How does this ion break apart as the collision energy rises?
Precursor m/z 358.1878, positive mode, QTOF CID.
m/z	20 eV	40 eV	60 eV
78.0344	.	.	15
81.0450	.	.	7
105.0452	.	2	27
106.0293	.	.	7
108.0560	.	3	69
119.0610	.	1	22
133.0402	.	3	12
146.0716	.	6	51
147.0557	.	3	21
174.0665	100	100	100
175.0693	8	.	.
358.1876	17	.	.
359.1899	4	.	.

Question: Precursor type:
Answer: [M+H]+
Question: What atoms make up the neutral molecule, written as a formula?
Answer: C18H23N5O3
Question: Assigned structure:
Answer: Cc1cc2ncc(C(=O)NC3CCC(=O)NC3C3CCCO3)c(C)n2n1
Question: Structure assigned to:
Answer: 2,7-dimethyl-N-[(2S,3S)-6-oxo-2-(oxolan-2-yl)piperidin-3-yl]pyrazolo[1,5-a]pyrimidine-6-carboxamide
